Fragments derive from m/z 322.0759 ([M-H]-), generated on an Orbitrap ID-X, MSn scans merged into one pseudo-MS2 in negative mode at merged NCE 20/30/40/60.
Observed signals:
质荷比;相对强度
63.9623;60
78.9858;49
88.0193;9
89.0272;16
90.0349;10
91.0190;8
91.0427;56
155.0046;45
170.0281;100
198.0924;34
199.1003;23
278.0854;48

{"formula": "C15H17NO5S", "precursor_ion": "C15H16NO5S-", "fragments": "278.0854 C14H16NO3S-, 170.0281 C7H8NO2S-, 91.0427 C6H5N-, 78.9858 CH3O2S-, 63.9623 O2S-", "neutral_losses": "CO2 (carbon dioxide) to 278.0854", "groups": "carboxylic acid; amide; sulfone; benzene ring", "smiles": "CS(=O)(=O)c1cc(NC(=O)CC2C=CCC2)cc(C(=O)O)c1"}
